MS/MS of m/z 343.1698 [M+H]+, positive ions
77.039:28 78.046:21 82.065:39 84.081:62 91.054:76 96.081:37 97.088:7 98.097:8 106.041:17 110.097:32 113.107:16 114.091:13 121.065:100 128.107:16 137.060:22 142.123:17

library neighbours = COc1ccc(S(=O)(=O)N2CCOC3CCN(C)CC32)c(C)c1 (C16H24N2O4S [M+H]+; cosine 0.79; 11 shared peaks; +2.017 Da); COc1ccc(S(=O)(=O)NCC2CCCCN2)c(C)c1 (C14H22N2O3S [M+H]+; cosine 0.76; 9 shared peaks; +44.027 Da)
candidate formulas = C17H22N6S (-0.4 ppm), C13H25ClF2N4O2 (-2.6 ppm), C16H26N2O4S (+3.5 ppm), C12H26N2O9 (-3.8 ppm); 54 CHNOPSFCl formulas within 10 ppm
formula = C16H26N2O4S
fragments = 121.065 C8H9O+; 91.054 C7H7+; 84.081 C5H10N+
smiles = c1(C)cc(OC)ccc1S(=O)(=O)NC1CCCN(CCOC)C1
instrument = Bruker timsTOF Pro 2
collision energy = 60 eV
ccs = 183.3
